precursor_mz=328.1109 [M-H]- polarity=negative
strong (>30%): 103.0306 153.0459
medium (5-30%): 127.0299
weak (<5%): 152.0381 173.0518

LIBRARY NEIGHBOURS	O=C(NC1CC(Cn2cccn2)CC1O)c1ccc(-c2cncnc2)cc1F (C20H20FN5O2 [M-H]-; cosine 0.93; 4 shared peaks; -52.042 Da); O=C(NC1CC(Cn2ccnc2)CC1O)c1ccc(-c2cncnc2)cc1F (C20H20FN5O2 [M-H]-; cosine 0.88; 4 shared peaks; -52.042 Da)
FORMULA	C17H16FN3O3
FRAGMENTS	173.0518 C10H6FN2-, 153.0459 C10H5N2-
SMILES	CC1CN(C(=O)c2ccc(-c3cncnc3)cc2F)CC1C(=O)O
NAME	rac-(3R,4R)-1-[2-fluoro-4-(pyrimidin-5-yl)benzoyl]-4-methylpyrrolidine-3-carboxylic acid
INSTRUMENT	Bruker timsTOF Pro 2
COLLISION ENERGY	60 eV
CCS	184.4
